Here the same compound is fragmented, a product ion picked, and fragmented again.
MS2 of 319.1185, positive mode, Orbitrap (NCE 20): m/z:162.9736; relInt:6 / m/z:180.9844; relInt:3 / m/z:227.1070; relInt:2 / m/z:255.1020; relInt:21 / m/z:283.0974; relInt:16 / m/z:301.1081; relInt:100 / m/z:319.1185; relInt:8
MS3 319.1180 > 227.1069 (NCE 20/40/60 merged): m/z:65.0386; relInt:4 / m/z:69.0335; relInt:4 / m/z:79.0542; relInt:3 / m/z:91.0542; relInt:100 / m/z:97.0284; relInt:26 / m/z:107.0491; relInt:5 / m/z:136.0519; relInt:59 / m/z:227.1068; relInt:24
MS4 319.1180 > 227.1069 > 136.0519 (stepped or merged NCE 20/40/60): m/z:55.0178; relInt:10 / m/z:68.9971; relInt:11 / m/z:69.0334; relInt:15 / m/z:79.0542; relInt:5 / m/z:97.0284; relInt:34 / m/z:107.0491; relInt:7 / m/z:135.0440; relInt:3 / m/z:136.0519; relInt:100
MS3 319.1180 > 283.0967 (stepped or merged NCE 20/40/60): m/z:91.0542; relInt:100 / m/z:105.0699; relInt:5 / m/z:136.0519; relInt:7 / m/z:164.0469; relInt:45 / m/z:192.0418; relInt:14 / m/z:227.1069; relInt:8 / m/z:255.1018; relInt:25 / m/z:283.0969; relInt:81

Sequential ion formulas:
C17H19O6+ -(C2H4O4)-> C15H15O2+ -(C7H7)-> C8H8O2+
C17H19O6+ -(H4O2)-> C17H15O4+
What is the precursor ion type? [M+H]+. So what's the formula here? C17H18O6. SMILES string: O=c1cc(CCc2ccccc2)oc2c1C(O)C(O)C(O)C2O. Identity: Agarotetrol. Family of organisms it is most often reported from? Thymelaeaceae.
